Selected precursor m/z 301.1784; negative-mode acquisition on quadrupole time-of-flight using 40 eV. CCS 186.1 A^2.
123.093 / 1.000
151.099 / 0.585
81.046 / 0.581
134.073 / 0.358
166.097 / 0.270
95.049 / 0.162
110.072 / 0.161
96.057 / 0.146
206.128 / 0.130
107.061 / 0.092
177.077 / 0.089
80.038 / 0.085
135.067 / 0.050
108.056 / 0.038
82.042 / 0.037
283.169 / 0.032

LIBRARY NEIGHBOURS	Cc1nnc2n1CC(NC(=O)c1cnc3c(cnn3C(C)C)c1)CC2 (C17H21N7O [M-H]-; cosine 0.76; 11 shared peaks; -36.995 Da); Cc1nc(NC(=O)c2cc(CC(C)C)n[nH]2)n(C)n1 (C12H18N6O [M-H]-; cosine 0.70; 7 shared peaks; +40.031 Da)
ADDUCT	[M-H]-
NEUTRAL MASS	302.1855
FORMULA	C15H22N6O
GROUPS	amide, pyrazole
SMILES	c1(C)nnc2n1CC(NC(=O)c1cc(CC(C)C)n[nH]1)CC2
